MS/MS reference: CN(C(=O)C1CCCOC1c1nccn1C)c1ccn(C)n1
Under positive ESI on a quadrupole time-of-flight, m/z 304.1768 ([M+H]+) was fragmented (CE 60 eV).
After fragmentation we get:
83.0135,22;83.0608,23 [C4H7N2+];95.0610,51 [C5H7N2+];107.0610,26 [C6H7N2+];109.0406,52 [C5H5N2O+];110.0719,44 [C5H8N3+];111.0465,83 [C6H7O2+];119.0612,62 [C7H7N2+];120.0689,100 [C7H8N2+];121.0766,89 [C7H9N2+];
132.0691,45 [C8H8N2+];133.0769,55 [C8H9N2+];135.0926,22 [C8H11N2+];147.0930,74 [C9H11N2+];176.0828,22 [C9H10N3O+]
